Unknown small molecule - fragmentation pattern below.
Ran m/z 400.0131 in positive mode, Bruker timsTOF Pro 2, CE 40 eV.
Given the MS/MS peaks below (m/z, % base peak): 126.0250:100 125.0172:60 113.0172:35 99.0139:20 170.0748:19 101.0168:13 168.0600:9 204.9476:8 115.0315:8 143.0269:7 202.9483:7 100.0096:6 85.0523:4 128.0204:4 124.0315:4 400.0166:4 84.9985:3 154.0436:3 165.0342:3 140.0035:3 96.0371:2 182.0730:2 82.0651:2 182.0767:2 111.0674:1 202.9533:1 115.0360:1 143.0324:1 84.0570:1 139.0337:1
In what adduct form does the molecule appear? [M+H]+
Empirical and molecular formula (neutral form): C15H15BrFN3O2S
Deduced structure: O=C(COc1ccc(Br)cc1F)N1CCN(c2nccs2)CC1
